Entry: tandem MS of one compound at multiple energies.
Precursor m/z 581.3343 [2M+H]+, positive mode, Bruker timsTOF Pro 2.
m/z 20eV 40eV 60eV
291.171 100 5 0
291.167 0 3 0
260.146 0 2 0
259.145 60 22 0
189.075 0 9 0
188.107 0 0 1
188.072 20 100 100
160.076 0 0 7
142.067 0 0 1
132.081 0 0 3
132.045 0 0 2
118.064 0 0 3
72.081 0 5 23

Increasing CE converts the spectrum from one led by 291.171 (C16H23N2O3+) to one led by 188.072 (C11H10NO2+).
formula: C16H22N2O3
smiles: COCc1ccccc1NC(=O)C1CC(=O)N(C(C)C)C1
name: N-[2-(methoxymethyl)phenyl]-5-oxo-1-(propan-2-yl)pyrrolidine-3-carboxamide
